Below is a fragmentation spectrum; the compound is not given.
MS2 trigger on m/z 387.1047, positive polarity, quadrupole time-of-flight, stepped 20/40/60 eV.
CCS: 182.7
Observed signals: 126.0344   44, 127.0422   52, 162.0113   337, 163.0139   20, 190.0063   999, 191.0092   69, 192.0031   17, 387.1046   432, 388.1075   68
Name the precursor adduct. [M+H]+
Neutral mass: 386.0968
Main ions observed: 127.0422 C9H5N+; 126.0344 C9H4N+
Composition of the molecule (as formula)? C19H19ClN4OS
Compound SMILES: Cc1nc(N2CCN(C(=O)c3ccc(Cl)c4cccnc34)CC2)sc1C
